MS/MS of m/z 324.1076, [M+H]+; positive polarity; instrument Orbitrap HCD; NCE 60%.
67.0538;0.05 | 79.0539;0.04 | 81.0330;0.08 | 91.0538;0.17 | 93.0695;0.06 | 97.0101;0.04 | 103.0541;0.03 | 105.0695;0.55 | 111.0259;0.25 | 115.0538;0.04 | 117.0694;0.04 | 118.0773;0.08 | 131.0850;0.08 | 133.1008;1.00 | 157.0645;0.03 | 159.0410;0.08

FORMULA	C16H21NO2S2
PRECURSOR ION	C16H22NO2S2+
SMILES	c1sccc1CCNS(=O)(=O)c1c(C)c(C)cc(C)c1C
